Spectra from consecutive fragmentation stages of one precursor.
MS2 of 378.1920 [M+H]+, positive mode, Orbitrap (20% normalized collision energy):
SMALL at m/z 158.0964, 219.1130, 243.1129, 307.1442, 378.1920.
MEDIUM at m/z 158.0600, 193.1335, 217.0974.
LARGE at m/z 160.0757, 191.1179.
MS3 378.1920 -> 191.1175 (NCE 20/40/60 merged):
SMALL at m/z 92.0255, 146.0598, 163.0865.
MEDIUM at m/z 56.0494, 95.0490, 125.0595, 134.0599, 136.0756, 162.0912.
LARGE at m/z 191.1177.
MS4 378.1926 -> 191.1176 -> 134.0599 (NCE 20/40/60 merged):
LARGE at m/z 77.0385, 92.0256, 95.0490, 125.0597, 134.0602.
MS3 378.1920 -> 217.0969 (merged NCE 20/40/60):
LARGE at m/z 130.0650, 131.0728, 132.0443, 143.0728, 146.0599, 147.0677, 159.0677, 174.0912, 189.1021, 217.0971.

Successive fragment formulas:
C21H24N5O2+ -(C10H9N3O)-> C11H15N2O+ -(C3H7N)-> C8H8NO+
C21H24N5O2+ -(C9H11N3)-> C12H13N2O2+
1. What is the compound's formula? C21H23N5O2
2. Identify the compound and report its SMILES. COc1cccc(N2CCN(C(=O)c3cn(-c4ccc(C)cc4)nn3)CC2)c1
